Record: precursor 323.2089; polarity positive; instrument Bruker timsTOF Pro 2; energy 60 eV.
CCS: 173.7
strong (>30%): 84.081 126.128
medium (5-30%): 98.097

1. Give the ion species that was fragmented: [M+H]+
2. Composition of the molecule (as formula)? C16H26N4O3
3. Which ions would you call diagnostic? 84.081 = tetrahydropyridinium (piperidine type)
4. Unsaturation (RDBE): 6
5. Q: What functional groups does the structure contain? amide; alcohol; tertiary amine; piperidine; pyrrolidine
6. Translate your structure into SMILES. CCCN1CCCCC1C(=O)N1CC(O)CC1c1nc(C)no1
